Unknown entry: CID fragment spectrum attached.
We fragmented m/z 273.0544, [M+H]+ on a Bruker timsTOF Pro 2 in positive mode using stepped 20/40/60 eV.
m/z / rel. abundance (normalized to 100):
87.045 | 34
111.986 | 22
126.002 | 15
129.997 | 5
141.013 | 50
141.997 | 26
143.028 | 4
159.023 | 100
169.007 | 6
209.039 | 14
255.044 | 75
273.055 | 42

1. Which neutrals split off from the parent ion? H2O (water) to 255.044
2. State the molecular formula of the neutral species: C10H12N2O5S
3. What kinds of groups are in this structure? carboxylic acid; amide; thiazole
4. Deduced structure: O=C(O)c1csc(CNC(=O)C2COCCO2)n1
